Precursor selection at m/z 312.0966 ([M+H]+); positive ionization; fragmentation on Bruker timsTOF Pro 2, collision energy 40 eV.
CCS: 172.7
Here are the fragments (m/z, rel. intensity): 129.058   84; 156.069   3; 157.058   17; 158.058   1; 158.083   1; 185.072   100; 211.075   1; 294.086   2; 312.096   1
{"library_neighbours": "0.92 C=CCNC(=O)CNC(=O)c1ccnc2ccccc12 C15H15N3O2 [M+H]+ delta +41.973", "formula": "C14H12F3N3O2", "smiles": "O=C(CNC(=O)c1ccnc2ccccc12)NCC(F)(F)F"}
